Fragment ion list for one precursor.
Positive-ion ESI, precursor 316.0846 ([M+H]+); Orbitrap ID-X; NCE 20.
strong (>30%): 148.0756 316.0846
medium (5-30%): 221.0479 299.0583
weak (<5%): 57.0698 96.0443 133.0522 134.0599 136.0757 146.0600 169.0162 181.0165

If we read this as [M+H]+, the neutral should be 316.0846 - 1.0073 = 315.0773 Da.
Taking C16H14ClN3O2 from the 24 candidates at 5 ppm (-0.4 ppm error, RDBE 11).
Fragment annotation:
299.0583 C16H12ClN2O2+, loss of ammonia (H3N)
221.0479 C11H10ClN2O+, loss of C5H5NO
181.0165 C8H6ClN2O+, loss of C8H9NO
148.0756 C9H10NO+, loss of C7H5ClN2O
146.0600 C9H8NO+, loss of C7H7ClN2O
136.0757 C8H10NO+, loss of C8H5ClN2O
Substructure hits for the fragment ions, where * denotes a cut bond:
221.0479 *CC1CN(c2nc3cc(Cl)ccc3o2)C1
148.0756 *CC(C*)COc1cccnc1
146.0600 *CC(C*)COc1cccnc1
Conclusion: 5-chloro-2-{3-[(pyridin-3-yloxy)methyl]azetidin-1-yl}-1,3-benzoxazole, C16H14ClN3O2, C1C(COc2cccnc2)CN1c1nc2cc(Cl)ccc2o1.
A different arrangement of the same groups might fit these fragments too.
